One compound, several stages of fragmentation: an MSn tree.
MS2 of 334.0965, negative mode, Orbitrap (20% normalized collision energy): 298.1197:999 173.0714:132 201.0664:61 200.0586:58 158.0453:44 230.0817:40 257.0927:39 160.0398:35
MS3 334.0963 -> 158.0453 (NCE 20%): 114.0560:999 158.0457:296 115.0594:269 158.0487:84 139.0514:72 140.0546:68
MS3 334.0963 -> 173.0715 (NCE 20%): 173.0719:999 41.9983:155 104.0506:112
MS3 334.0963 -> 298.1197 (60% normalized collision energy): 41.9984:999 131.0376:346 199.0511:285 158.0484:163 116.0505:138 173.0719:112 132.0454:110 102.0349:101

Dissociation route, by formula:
C16H17ClN3O3- -(C6H8ClNO2)-> C10H9N2O-
C16H17ClN3O3- -(ClH)-> C16H16N3O3-
adduct	[M+Cl]-
formula	C16H17N3O3
smiles	Cc1noc(-c2ccccc2)c1NC(=O)C1CCNC(=O)C1
